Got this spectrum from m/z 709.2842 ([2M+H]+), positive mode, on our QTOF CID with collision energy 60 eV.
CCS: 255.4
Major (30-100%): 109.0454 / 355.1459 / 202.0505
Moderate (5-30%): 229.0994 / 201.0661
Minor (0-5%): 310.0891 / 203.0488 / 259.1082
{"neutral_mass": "354.1380", "precursor_ion": "C40H39F2N4O6+", "fragments": "201.0661 C11H9N2O2+, 109.0454 C7H6F+", "diagnostic_ions": "109.0454 = fluorobenzyl", "formula": "C20H19FN2O3", "rdbe": "12", "groups": "amide; imide; benzene ring; aryl fluoride", "smiles": "CCN(Cc1ccccc1F)C(=O)c1cccc(N2C(=O)CCC2=O)c1"}
